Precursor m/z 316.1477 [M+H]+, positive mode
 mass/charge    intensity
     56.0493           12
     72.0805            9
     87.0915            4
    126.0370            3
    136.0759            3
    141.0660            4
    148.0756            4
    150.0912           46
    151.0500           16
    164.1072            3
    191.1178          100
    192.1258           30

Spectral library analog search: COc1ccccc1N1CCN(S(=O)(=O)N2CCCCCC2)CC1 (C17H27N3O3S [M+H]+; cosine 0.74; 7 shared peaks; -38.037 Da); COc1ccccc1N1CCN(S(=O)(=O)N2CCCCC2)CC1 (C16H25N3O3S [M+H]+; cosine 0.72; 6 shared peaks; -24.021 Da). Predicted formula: C17H21N3OS. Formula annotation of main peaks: 192.1258 C11H16N2O+, 191.1178 C11H15N2O+, 150.0912 C9H12NO+. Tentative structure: COc1ccccc1N1CCN(N=C(C)c2cccs2)CC1. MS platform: Orbitrap ID-X. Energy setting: NCE 30.
